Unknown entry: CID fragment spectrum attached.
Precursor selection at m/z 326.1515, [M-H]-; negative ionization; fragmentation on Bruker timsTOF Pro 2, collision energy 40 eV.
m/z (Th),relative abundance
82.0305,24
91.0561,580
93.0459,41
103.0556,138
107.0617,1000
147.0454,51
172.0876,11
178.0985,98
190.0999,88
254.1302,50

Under [M-H]-, neutral M equals 326.1515 + 1.0073 = 327.1588 Da.
Exam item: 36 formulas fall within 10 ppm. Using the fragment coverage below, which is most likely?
C11H21N9OS -0.6 ppm, 100%
C18H21N3O3 +1.5 ppm, 100%
C14H17N9O +9.7 ppm, 100%
Both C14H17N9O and C18H21N3O3 rationalize the MS/MS pattern to the same extent, and the correct formula is C18H21N3O3 (+1.5 ppm, RDBE 10).
Taking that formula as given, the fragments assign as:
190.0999 C10H12N3O-, loss of C8H8O2
178.0985 C9H12N3O-, loss of C9H8O2
107.0617 C6H7N2-, loss of C12H13NO3
103.0556 C8H7-, loss of C10H13N3O3
91.0561 C7H7-, loss of C11H13N3O3
Explained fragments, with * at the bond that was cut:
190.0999 *C(*)N(CC)C(=O)c1cnc2n1CCC2
178.0985 *N(CC)C(=O)c1cnc2n1CCC2
107.0617 *c1cnc2n1CCC2
103.0556 *C(*)Cc1ccccc1
The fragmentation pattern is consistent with CCN(C(=O)c1cnc2n1CCC2)C(Cc1ccccc1)C(=O)O, formula C18H21N3O3.
